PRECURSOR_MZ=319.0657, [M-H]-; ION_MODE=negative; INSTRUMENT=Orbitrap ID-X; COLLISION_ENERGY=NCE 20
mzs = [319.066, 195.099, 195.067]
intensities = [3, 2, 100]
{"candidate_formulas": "C17H12N4OS (-0.6 ppm), C9H22ClN2O4PS (+1.0 ppm), C12H12F4N4S (+3.4 ppm); 36 CHNOPSFCl formulas within 5 ppm", "formula": "C17H12N4OS", "fragments": "195.067 C11H7N4-", "smiles": "Oc1ccc(Sc2ccc3nnc(-c4ccccc4)n3n2)cc1"}
